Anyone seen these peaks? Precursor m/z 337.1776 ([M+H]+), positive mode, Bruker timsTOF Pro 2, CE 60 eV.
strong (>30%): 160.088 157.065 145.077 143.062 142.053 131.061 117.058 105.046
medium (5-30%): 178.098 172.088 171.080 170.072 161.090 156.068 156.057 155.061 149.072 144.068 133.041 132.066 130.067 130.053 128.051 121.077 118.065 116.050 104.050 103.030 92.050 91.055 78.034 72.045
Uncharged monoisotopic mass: 336.1699. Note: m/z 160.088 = C9H10N3+. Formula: C18H20N6O. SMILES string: CN(C)C(=O)c1ccnc(NCc2cn(C)nc2-c2cccnc2)c1.
